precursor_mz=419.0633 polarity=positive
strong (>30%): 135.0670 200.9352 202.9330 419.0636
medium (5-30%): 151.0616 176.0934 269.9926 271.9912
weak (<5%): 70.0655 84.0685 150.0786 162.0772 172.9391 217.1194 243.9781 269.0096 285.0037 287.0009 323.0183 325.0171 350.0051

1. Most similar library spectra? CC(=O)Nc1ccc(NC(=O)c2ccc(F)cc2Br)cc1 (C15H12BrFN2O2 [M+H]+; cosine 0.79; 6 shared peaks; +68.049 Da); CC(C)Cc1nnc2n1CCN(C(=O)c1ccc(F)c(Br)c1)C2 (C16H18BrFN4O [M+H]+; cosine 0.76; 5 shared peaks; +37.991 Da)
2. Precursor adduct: [M+H]+
3. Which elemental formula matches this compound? C17H16BrFN6O
4. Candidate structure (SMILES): Cc1nnc2ccc(N3CCN(C(=O)c4ccc(Br)cc4F)CC3)nn12
5. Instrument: Bruker timsTOF Pro 2
6. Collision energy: 40 eV
7. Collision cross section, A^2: 190.8
